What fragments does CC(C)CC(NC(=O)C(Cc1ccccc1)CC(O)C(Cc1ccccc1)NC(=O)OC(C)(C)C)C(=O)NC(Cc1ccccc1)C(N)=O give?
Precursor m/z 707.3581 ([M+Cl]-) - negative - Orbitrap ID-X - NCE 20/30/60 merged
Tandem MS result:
[91.0550,5%] [C7H7-],[129.1032,20%] [C6H13N2O-],[146.0610,11%] [C9H8NO-],[155.0825,11%] [C7H11N2O2-],[163.0873,5%] [C9H11N2O-],[165.1034,7%] [C9H13N2O-],[167.1065,5%],[241.1343,7%] [C15H17N2O-],[276.1708,12%] [C15H22N3O2-],[302.1497,13%],[314.1862,7%],[389.2221,18%],[406.2489,38%],[535.3071,9%],[536.2905,7%],[553.3165,71%],[554.3014,19%] [C34H40N3O4-],[579.2969,6%] [C35H39N4O4-],[597.3061,100%] [C35H41N4O5-],[707.3549,18%]
